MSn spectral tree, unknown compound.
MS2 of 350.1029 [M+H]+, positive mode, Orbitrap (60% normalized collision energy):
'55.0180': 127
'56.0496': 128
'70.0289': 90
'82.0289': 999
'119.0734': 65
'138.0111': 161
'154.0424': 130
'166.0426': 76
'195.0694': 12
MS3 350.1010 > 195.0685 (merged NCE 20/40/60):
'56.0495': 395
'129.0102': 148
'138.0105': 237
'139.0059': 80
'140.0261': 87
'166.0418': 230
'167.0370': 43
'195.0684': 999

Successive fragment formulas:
C15H17ClN5O3+ -(C5H5N3O3)-> C10H12ClN2+
Elemental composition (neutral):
C15H16ClN5O3
Inferred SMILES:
O=C(O)Cn1cc(C(=O)N2CCN(c3cccc(Cl)c3)CC2)nn1
